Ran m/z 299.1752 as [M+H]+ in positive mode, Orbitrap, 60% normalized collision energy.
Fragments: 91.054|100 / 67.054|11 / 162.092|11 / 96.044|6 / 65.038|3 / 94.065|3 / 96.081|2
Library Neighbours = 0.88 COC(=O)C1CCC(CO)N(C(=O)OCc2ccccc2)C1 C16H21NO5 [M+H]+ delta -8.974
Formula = C18H22N2O2
Fragments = 162.092 C10H12NO+, 91.054 C7H7+, 67.054 C5H7+
Diagnostic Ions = 91.054 = benzyl/tropylium
Groups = alcohol, tertiary amine, benzene ring, pyridine, piperidine
Smiles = O=c1ccccn1CC1(O)CCN(Cc2ccccc2)CC1
